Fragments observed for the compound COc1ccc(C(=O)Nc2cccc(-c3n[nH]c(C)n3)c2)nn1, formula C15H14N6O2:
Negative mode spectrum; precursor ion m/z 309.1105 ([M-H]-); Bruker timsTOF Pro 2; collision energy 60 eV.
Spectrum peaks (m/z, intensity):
# dominant (above 30% of base peak)
199.0626 [C10H7N4O-]	115.0296	156.0323	157.0409	156.0565 [C9H6N3-]
# intermediate (5-30%)
172.0750	222.0451	145.0635	117.0452	209.0363 [C12H5N2O2-]	169.0402	90.0351 [C6H4N-]
# minor (below 5%)
141.0445 [C9H5N2-]	209.0813	183.0535	212.0722
